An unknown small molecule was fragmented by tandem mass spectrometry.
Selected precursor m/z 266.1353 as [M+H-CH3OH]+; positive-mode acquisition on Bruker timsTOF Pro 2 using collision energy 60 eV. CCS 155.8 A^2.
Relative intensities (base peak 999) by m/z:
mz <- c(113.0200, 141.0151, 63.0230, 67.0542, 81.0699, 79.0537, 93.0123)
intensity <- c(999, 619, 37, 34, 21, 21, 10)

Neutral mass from [M+H-CH3OH]+: 266.1353 + 31.0189 = 297.1542 Da.
For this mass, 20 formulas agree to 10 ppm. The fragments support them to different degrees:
C16H21F2NO2 +0.7 ppm, 100%
C11H27N3O2S2 -0.8 ppm, 97%
C11H19N7O3 -2.4 ppm, 99%
C12H28NO3PS +5.0 ppm, 97%
Result: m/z 93.0123 explained (C6H2F+, C16H21F2NO2); not explained (C11H19N7O3).
The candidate C16H21F2NO2 wins on explained fragment intensity; error +0.7 ppm, RDBE 6.
Candidate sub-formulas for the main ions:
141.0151 C7H3F2O+, loss of C8H15N
113.0200 C6H3F2+, loss of C9H15NO
67.0542 C5H7+, loss of C10H11F2NO
Cleaved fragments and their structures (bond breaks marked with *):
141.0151 *C(=O)c1cc(F)ccc1F
113.0200 *c1cc(F)ccc1F
67.0542 *C1(*)CCCC1
Everything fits COCCC1(CNC(=O)c2cc(F)ccc2F)CCCC1, a C16H21F2NO2 molecule.
